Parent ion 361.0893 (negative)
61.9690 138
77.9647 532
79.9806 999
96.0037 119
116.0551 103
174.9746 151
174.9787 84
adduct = [M+HCOO]-
candidate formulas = C13H20N2O3S2 (-1.4 ppm), C12H20Cl2F2N2O (-3.1 ppm), C13H20F4S2 (-10.0 ppm); 64 CHNOPSFCl formulas within 10 ppm
formula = C13H20N2O3S2
groups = amide, sulfonamide, thiophene
smiles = Cc1sc(C(=O)N(CC(C)C)C2CC2)cc1S(N)(=O)=O
instrument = Bruker timsTOF Pro 2
collision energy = 60 eV
ccs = 180.2
